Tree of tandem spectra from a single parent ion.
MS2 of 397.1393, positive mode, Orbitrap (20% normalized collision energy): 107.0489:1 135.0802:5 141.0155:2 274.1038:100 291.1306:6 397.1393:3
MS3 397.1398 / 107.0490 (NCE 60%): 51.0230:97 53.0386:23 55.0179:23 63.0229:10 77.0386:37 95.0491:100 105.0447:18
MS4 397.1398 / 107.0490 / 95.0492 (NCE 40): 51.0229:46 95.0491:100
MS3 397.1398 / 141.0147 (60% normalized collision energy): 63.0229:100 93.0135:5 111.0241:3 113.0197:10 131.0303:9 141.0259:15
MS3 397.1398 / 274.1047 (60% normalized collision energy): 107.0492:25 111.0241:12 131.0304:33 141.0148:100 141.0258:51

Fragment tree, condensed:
C19H23F2N2O3S+, minus C12H20N2O2S gives C7H3F2O+
C19H23F2N2O3S+, minus C3H9NO2S gives C16H14F2NO+
Which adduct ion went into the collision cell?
[M+H]+
What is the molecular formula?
C19H22F2N2O3S
Any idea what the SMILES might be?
CC(CNS(=O)(=O)C(C)C)c1ccc(NC(=O)c2cc(F)cc(F)c2)cc1
